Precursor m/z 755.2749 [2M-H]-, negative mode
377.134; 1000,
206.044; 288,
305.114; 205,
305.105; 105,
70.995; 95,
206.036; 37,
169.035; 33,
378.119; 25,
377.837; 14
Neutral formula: C19H23FN2O3S
Proposed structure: Cc1nc(Cc2ccc(F)cc2)sc1C(=O)N(CCC(=O)O)CC(C)C
Instrument: Bruker timsTOF Pro 2
Which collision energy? stepped 20/40/60 eV
